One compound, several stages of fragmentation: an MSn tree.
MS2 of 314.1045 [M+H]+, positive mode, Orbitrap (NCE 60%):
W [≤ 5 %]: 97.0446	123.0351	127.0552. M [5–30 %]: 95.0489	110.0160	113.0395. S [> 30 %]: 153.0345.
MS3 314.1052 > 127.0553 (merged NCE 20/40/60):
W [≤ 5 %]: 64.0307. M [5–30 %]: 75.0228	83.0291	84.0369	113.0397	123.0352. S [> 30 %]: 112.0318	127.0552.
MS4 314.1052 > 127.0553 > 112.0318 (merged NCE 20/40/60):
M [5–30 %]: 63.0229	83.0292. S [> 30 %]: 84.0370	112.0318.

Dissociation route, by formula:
C15H13FN5O2+ -(C8H5N5O)-> C7H8FO+ -(CH3)-> C6H5FO+
formula: C15H12FN5O2
smiles: COc1ccc(C(=O)Nc2cccc(-c3nn[nH]n3)c2)c(F)c1
